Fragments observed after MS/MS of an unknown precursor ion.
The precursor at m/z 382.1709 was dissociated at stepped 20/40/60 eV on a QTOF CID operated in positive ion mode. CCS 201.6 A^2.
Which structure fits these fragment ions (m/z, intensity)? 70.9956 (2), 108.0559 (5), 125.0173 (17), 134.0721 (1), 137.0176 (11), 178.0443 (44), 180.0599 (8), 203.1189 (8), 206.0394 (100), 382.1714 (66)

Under [M+H]+, neutral M equals 382.1709 - 1.0073 = 381.1636 Da.
The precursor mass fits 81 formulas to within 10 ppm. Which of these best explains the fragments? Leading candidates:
C17H24FN5O2S +0.4 ppm, 100%
C18H28N3O2PS -0.9 ppm, 100%
C20H23N5OS +3.4 ppm, 100%
C17H27N5OS2 -5.5 ppm, 100%
Fragment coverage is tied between C20H23N5OS and C17H27N5OS2; the assignment is C20H23N5OS (+3.4 ppm, RDBE 12).
Fragment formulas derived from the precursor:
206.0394 C9H8N3OS+, loss of C11H16N2
203.1189 C12H15N2O+, loss of C8H9N3S
180.0599 C8H10N3S+, loss of C12H14N2O
178.0443 C8H8N3S+, loss of C12H16N2O
137.0176 C6H5N2S+, loss of C14H19N3O
125.0173 C5H5N2S+, loss of C15H19N3O
Cleavage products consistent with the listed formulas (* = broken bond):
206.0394 *C(=O)c1sc(-c2cnn(C)c2)nc1C
203.1189 *C(=O)N1CC(CN)C(c2ccccc2)C1
180.0599 *c1sc(-c2cnn(C)c2)nc1C
178.0443 *c1sc(-c2cnn(C)c2)nc1C
These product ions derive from Cc1nc(-c2cnn(C)c2)sc1C(=O)N1CC(CN)C(c2ccccc2)C1, molecular formula C20H23N5OS.
Configuration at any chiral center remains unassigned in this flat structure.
